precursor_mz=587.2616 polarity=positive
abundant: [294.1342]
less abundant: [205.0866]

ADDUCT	[2M+H]+
FORMULA	C15H19NO5
FRAGMENTS	294.1342 C15H20NO5+; 205.0866 C12H13O3+
GROUPS	carboxylic acid; amide; benzene ring
SMILES	C1CCOC1COc1cccc(C(=O)NC(C)C(=O)O)c1
INSTRUMENT	Bruker timsTOF Pro 2
COLLISION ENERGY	20 eV
CCS	235.1
